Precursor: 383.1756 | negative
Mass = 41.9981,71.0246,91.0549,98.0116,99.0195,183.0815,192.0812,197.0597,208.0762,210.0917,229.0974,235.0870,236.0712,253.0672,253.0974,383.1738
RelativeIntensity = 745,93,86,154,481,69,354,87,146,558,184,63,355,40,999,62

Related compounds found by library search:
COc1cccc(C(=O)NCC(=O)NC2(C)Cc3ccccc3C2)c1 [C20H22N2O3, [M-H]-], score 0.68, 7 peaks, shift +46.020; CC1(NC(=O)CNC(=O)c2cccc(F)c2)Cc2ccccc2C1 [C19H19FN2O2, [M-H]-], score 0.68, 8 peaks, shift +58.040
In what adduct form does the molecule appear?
[M-H]-
Molecule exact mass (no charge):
384.1838
Molecular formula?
C25H24N2O2
Q: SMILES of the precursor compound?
O=C(CNC(=O)c1ccc(-c2ccccc2)cc1)NC1CCCc2ccccc21
Instrument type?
Orbitrap ID-X
Which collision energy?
NCE 45%
